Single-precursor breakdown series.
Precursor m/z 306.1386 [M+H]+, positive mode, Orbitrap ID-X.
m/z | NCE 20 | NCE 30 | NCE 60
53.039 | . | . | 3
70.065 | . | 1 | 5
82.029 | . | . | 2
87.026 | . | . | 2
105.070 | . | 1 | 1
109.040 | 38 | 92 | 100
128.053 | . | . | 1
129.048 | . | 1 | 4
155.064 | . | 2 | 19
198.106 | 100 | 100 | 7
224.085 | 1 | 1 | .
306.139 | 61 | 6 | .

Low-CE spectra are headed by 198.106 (C9H16N3S+); high-CE spectra are headed by 109.040 (C5H5N2O+).
FRAGMENTS	198.106 C9H16N3S+; 155.064 C7H11N2S+; 109.040 C5H5N2O+
FORMULA	C14H19N5OS
SMILES	Cc1nc(N2CCN(C(=O)c3cn[nH]c3C)CC2)sc1C
